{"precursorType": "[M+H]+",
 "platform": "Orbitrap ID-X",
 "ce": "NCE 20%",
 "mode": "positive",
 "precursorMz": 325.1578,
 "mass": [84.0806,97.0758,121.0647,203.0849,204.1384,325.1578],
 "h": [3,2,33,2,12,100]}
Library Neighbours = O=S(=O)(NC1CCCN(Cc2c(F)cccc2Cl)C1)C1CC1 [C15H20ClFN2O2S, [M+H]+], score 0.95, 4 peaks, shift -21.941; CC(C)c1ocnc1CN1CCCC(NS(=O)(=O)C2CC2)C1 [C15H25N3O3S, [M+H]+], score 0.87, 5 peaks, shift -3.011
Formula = C16H24N2O3S
Precursor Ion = C16H25N2O3S+
Fragments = 204.1384 C13H18NO+, 121.0647 C8H9O+
Smiles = COc1cccc(CN2CCCC(NS(=O)(=O)C3CC3)C2)c1
